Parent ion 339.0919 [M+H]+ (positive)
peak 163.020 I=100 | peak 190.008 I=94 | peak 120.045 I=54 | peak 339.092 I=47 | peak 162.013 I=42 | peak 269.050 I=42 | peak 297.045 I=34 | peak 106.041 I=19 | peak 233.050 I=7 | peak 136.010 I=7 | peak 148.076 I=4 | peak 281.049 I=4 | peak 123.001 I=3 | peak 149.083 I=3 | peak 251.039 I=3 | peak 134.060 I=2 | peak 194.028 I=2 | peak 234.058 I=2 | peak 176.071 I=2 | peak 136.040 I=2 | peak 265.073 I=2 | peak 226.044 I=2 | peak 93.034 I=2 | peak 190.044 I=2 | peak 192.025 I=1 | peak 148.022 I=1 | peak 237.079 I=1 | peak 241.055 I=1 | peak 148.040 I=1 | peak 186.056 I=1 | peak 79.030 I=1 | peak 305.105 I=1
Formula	C17H14N4O2S
Smiles	CC1COc2ccccc2N1C(=O)c1cnc(-c2ncccn2)s1
Instrument	Bruker timsTOF Pro 2
Collision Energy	40 eV
Ccs	175.9
